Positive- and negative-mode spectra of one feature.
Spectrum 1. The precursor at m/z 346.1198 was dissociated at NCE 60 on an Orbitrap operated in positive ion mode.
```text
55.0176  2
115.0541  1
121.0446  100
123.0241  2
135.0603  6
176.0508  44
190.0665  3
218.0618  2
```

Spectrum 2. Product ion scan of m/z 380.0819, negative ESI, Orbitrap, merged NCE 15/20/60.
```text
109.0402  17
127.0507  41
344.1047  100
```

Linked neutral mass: 345.1125 from 346.1198 as [M+H]+; 345.1125 from 380.0819 as [M+Cl]-
1. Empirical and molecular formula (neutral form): C17H16FN3O4
2. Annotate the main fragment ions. from the [M+H]+ precursor, 176.0508 C10H7FNO+
3. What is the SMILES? O=C1CCC(NC(=O)CCc2ncc(-c3ccc(F)cc3)o2)C(=O)N1
